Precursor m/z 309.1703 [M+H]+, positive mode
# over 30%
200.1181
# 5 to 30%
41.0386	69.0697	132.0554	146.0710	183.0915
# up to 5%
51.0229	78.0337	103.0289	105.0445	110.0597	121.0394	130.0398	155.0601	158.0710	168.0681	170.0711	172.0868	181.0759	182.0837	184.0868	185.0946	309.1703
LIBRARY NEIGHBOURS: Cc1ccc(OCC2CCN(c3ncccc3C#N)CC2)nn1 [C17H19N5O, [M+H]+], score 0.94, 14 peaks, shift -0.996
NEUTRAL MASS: 308.1637
CANDIDATE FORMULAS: C10H24N6O3S (-0.1 ppm), C14H25FO6 (-1.6 ppm), C18H20N4O (-2.2 ppm), C15H26F2O2S (+2.8 ppm); 13 CHNOPSFCl formulas within 5 ppm
FORMULA: C18H20N4O
PRECURSOR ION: C18H21N4O+
FRAGMENTS: 200.1181 C12H14N3+, 132.0554 C7H6N3+, 69.0697 C5H9+
SMILES: Cc1cnccc1OCC1CCN(c2cccnc2C#N)CC1
INSTRUMENT: Orbitrap ID-X, MSn scans merged into one pseudo-MS2
COLLISION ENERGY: stepped or merged NCE 15/20/40/60
